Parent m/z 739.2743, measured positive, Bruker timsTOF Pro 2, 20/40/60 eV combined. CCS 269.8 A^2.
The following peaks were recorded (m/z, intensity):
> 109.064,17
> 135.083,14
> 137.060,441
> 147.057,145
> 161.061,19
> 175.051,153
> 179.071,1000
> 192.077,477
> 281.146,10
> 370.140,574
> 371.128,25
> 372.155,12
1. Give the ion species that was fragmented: [2M+H]+
2. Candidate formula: C19H19N3O5
3. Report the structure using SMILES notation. c1cc(OC)ccc1C(CC(=O)O)NC(=O)Cn1c(=O)[nH]c2ccccc21
